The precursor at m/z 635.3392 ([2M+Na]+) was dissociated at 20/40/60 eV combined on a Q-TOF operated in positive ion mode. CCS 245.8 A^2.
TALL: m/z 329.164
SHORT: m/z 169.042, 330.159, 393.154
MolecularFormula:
C17H23FN2O2
Total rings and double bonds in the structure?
7
Putative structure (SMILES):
CC(C)(C(=O)NC1CCC(=O)NC1(C)C)c1cccc(F)c1
